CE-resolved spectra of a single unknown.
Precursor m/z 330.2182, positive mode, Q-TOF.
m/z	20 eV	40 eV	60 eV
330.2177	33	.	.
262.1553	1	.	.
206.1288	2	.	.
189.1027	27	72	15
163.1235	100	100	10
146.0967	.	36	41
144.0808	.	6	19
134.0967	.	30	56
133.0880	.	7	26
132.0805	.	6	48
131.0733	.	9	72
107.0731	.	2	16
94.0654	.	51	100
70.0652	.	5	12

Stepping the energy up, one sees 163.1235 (C10H15N2+) lose its lead to 94.0654 (C6H8N+).
Question: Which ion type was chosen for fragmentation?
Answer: [M+H]+
Question: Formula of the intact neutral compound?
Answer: C19H27N3O2
Question: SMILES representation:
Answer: C1CC1C1CC(NC(=O)N2CCCC2c2cccc(C)n2)CCO1
